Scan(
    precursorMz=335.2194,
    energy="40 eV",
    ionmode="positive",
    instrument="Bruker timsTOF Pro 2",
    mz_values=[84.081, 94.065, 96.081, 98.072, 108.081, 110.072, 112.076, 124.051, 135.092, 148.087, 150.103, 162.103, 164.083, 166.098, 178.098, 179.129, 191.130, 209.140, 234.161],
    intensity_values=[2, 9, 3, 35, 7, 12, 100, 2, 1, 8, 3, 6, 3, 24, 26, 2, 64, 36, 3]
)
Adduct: [M+H]+
Precursor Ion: C16H27N6O2+
Fragments: 209.140 C10H17N4O+; 191.130 C10H15N4+; 178.098 C9H12N3O+; 112.076 C6H10NO+; 98.072 C4H8N3+
Formula: C16H26N6O2
Groups: alcohol; tertiary amine; piperidine
Smiles: Cn1cnnc1CC1(O)CCCN(Cc2nc(C(C)(C)C)no2)C1
